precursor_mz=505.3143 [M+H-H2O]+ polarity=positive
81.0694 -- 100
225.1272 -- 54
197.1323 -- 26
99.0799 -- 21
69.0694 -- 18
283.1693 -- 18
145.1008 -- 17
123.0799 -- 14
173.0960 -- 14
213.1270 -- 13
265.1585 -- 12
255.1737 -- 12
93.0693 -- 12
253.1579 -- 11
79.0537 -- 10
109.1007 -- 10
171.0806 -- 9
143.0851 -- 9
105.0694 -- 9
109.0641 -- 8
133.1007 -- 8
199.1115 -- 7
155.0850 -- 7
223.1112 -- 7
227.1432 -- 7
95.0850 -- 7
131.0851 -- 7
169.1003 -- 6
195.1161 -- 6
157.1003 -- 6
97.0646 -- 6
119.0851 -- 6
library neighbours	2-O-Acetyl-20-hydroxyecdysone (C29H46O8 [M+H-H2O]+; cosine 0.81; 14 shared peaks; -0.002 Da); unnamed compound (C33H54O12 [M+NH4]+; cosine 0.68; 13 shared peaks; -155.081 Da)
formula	C29H46O8
fragments	283.1693 C19H23O2+, 225.1272 C16H17O+, 197.1323 C15H17+, 145.1008 C11H13+, 123.0799 C8H11O+, 99.0799 C6H11O+, 81.0694 C6H9+, 69.0694 C5H9+
diagnostic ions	69.0694 = prenyl cation
name	3-O-Acetyl-20-hydroxyecdysone
smiles	CC(=O)OC1CC2C(=O)C=C3C(CCC4(C)C(C(C)(O)C(O)CCC(C)(C)O)CCC34O)C2(C)CC1O
instrument	Orbitrap ID-X
collision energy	NCE 60
